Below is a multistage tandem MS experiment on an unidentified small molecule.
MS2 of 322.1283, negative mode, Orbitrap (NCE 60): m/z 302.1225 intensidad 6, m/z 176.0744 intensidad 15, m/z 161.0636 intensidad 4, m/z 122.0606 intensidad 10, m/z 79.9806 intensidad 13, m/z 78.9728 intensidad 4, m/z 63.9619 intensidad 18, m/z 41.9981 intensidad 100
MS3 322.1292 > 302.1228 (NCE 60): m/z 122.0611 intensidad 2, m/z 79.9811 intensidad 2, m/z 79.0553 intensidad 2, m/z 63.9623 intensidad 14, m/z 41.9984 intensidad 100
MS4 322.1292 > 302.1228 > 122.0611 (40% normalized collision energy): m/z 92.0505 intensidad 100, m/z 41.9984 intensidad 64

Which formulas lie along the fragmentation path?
C14H22F2NO3S- -(FH)-> C14H21FNO3S- -(C7H13FO2S)-> C7H8NO-
- Ionization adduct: [M-H]-
- From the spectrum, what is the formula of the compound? C14H23F2NO3S
- Compound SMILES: C1CCCCC1CS(=O)(=O)NC(=O)C1CCCC1C(F)F
